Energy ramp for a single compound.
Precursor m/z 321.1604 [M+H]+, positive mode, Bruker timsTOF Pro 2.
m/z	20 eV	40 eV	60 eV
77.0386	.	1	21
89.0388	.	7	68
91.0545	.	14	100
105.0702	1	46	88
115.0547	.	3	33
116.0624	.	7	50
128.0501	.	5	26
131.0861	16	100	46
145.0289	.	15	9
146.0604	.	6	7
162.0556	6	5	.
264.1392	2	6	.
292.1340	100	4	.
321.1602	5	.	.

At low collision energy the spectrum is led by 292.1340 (C19H18NO2+); at high energy, 91.0545 (C7H7+) takes over.
Fragment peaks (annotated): 292.1340 C19H18NO2+; 145.0289 C9H5O2+; 131.0861 C10H11+; 128.0501 C9H6N+; 116.0624 C9H8+; 115.0547 C9H7+; 105.0702 C8H9+; 91.0545 C7H7+. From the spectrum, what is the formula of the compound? C20H20N2O2. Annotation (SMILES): O=C1NCC(C(=O)N2CCCc3ccccc3C2)c2ccccc21.
